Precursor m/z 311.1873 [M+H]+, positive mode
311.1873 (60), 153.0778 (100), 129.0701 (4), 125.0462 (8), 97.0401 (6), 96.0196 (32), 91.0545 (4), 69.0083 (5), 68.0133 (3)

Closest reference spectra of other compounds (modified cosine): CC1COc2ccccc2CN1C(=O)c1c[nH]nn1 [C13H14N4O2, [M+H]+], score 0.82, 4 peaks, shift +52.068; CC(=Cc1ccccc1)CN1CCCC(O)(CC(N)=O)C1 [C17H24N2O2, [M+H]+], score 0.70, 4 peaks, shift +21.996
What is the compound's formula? C18H22N4O
Which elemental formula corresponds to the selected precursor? C18H23N4O+
What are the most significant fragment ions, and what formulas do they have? 153.0778 C6H9N4O+, 129.0701 C10H9+, 125.0462 C4H5N4O+, 96.0196 C3H2N3O+, 91.0545 C7H7+
Tentative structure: CCn1nncc1C(=O)N1CC2(CCCC2)C1c1ccccc1
Which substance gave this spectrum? 2-(1-ethyl-1H-1,2,3-triazole-5-carbonyl)-1-phenyl-2-azaspiro[3.4]octane
Instrument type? Bruker timsTOF Pro 2
Energy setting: 20/40/60 eV combined
CCS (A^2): 175.2
